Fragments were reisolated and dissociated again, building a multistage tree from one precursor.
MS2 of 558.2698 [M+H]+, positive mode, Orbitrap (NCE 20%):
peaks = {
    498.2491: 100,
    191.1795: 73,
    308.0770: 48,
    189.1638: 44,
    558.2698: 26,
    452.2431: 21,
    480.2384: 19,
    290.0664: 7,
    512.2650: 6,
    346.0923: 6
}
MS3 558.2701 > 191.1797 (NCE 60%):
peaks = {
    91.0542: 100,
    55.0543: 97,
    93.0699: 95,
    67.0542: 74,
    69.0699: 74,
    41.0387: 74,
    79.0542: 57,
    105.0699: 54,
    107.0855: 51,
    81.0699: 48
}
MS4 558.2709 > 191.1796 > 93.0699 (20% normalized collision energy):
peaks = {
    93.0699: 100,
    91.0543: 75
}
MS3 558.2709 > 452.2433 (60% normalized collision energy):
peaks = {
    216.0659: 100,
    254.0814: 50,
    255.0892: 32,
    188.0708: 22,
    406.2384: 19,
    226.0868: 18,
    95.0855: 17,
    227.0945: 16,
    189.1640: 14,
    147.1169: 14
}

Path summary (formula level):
C30H40NO9+ -(C16H17NO9)-> C14H23+ -(C7H14)-> C7H9+
C30H40NO9+ -(C3H6O4)-> C27H34NO5+
Q: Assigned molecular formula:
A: C30H39NO9
Q: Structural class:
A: Carboxylic acids and derivatives / Amino acids, peptides, and analogues
Q: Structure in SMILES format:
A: CC(=O)OC1CCC2(C)C(CCC(C)C23Cc2c(O)cc4c(c2O3)CN(C(CCC(=O)O)C(=O)O)C4=O)C1(C)C
